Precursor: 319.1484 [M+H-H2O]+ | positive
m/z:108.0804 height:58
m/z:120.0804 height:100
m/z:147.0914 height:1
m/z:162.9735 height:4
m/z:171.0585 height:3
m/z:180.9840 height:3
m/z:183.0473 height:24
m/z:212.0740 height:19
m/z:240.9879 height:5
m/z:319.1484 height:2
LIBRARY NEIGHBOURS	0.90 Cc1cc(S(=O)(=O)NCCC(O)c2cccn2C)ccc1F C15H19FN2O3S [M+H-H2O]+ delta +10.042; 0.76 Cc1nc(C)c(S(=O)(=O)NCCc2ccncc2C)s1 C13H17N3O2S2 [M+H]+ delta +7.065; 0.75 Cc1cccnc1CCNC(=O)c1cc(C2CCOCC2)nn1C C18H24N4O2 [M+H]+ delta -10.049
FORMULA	C17H24N2O3S
GROUPS	alcohol, sulfonamide, benzene ring
SMILES	Cc1cc(C)c(S(=O)(=O)NCCC(O)c2cccn2C)cc1C
INSTRUMENT	Orbitrap ID-X
COLLISION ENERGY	15% (normalized)
